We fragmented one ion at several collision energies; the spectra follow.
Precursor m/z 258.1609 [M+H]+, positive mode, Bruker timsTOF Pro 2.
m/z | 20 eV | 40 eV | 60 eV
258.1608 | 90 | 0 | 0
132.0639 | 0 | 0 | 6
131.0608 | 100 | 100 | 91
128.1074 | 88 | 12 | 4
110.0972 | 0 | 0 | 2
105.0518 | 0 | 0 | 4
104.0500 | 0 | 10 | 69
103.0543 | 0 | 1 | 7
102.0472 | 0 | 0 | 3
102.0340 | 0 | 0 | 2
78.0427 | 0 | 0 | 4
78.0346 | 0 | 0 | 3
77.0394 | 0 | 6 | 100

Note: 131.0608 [C8H7N2+] is the top peak at low CE, replaced by 77.0394 [C6H5+] once the energy is high.
Formula	C15H19N3O
Smiles	c1ccc2c(CN3CCCC4COCC43)n[nH]c2c1
